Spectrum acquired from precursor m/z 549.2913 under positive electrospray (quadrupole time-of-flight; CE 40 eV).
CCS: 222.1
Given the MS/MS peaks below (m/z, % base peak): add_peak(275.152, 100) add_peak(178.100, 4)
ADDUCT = [2M+H]+
FORMULA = C14H18N4O2
SMILES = C1CC(CNC(=O)NCc2ccoc2)Cc2nccn21
